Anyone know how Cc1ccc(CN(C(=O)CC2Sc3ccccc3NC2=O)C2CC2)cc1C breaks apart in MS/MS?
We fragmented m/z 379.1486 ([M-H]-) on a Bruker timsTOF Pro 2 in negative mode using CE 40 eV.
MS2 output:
BIG PEAKS: 124.0233 [C6H6NS-], 134.0074 [C7H4NS-]
MID-SIZE PEAKS: 123.0150 [C6H5NS-], 160.0228 [C9H6NS-], 379.1485 [C22H23N2O2S-]
SMALL PEAKS: 148.0246 [C8H6NS-], 150.0034 [C7H4NOS-], 278.0989
CCS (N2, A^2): 190.4
